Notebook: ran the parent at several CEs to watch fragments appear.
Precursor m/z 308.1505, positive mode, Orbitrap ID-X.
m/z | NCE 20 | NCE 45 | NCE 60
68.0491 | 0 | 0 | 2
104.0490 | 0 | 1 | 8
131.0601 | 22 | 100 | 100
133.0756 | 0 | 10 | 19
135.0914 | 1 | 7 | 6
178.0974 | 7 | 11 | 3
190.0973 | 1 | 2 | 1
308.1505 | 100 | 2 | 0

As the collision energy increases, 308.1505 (C17H18N5O+) gives way to 131.0601 (C8H7N2+) as the dominant ion.
Adduct	[M+H]+
Fragments	178.0974 C9H12N3O+; 133.0756 C8H9N2+; 131.0601 C8H7N2+
Formula	C17H17N5O
Smiles	Cc1cc(C(=O)NCc2nc3ccccc3[nH]2)nc(C2CC2)n1
